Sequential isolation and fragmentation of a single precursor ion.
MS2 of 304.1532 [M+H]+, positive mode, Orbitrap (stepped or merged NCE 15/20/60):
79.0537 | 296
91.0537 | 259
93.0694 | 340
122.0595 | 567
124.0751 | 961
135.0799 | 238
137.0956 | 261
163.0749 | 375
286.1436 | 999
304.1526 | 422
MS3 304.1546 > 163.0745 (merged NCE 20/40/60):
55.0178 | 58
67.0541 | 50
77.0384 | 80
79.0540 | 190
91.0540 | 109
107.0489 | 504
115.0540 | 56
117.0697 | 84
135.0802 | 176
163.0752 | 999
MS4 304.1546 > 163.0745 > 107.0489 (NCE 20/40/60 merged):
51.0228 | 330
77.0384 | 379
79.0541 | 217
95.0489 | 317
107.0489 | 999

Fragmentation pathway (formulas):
C17H22NO4+ -(C7H11NO2)-> C10H11O2+ -(C3H4O)-> C7H7O+
Top-ranked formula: C17H21NO4
SMILES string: COc1ccc(NC(=O)C2CC(=O)OC23CCCCC3)cc1
